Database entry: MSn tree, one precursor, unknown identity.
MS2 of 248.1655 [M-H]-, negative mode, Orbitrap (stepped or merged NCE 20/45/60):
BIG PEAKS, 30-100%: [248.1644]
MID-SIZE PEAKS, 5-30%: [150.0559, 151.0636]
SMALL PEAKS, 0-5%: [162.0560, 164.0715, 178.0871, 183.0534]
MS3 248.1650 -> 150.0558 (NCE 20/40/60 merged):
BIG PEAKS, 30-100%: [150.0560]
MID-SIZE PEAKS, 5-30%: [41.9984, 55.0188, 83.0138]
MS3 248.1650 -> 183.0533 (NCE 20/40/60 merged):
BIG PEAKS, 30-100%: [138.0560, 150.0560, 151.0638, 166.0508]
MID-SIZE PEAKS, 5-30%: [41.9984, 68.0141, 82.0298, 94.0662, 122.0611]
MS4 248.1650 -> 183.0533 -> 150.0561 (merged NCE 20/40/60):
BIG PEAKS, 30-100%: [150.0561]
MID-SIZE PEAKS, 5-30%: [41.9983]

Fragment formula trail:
C15H22NO2- -(C7H14)-> C8H8NO2-
1. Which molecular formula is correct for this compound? C15H23NO2
2. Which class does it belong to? Methylpyridines
3. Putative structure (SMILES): CCCCc1c(CC=C(C)C)[nH]c(O)c(C)c1=O
